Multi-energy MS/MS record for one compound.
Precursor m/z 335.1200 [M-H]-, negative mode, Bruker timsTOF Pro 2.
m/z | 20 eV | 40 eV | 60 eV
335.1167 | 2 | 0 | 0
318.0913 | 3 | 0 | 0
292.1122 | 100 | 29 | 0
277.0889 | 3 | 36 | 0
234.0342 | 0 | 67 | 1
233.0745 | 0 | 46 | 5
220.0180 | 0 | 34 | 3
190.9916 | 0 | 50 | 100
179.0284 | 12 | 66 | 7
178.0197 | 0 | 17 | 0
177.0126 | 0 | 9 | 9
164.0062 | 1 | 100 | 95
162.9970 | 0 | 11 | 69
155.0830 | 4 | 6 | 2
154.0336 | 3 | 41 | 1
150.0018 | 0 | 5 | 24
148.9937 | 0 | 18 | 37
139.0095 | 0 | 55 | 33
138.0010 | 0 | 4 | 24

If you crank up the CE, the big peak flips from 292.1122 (C14H18N3O2S-) to 190.9916 (C8H3N2O2S-).
fragments: 292.1122 C14H18N3O2S-, 234.0342 C10H8N3O2S-, 233.0745 C12H13N2OS-, 190.9916 C8H3N2O2S-, 179.0284 C8H7N2OS-, 178.0197 C8H6N2OS-, 164.0062 C7H4N2OS-, 162.9970 C7H3N2OS-
formula: C15H20N4O3S
smiles: C(=O)(Nc1nc2c(OC)cccc2s1)C(CCCC)NC(N)=O
name: 2-(carbamoylamino)-N-(4-methoxy-1,3-benzothiazol-2-yl)hexanamide
